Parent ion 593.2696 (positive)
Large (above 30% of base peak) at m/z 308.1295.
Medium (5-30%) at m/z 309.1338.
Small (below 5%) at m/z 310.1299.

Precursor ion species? [2M+Na]+. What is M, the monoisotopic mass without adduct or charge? 285.1399. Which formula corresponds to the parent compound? C14H23NO3S. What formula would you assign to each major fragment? 308.1295 C14H23NNaO3S+. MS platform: Bruker timsTOF Pro 2. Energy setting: 40 eV. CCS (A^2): 248.8.
